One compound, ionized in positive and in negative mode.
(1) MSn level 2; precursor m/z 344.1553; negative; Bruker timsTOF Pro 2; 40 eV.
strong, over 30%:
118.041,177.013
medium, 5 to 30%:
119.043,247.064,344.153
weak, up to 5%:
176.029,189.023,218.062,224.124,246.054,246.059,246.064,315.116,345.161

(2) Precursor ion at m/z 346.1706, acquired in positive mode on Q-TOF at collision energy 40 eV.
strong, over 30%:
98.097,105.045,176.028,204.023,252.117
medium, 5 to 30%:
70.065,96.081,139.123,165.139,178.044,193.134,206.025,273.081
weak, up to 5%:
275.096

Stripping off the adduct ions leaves 345.1626 from 344.1553 as [M-H]-; 345.1633 from 346.1706 as [M+H]+.
- Top-ranked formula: C17H23N5OS
- List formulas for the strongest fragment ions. from the [M+H]+ precursor, 252.117 C12H18N3OS+, 204.023 C9H6N3OS+, 176.028 C8H6N3S+, 98.097 C6H12N+, 70.065 C4H8N+
- What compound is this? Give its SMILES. CCN1CCC(N(CC)C(=O)c2csc(Nc3ccccn3)n2)C1
